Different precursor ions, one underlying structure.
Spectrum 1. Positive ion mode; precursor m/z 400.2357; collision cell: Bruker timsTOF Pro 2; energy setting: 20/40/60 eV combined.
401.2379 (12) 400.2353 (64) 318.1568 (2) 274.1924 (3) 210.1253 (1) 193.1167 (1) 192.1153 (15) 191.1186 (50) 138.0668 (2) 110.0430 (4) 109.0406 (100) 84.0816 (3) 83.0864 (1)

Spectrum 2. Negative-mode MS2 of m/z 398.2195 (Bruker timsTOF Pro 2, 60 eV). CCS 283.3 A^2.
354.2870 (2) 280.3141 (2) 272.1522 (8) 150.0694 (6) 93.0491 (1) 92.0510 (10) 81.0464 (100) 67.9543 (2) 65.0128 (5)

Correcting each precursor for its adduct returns 399.2284 from 400.2357 as [M+H]+; 399.2268 from 398.2195 as [M-H]-.
Q: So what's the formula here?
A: C21H29N5O3
Q: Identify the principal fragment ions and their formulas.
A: from the [M+H]+ precursor, 191.1186 C11H15N2O+; 109.0406 C5H5N2O+
Q: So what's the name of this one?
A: 1-[1-(1-cyclohexyl-5-methyl-1H-pyrazole-3-carbonyl)piperidin-4-yl]-5-methyl-1H-pyrazole-4-carboxylic acid
Q: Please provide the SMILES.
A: Cc1cc(C(=O)N2CCC(n3ncc(C(=O)O)c3C)CC2)nn1C1CCCCC1
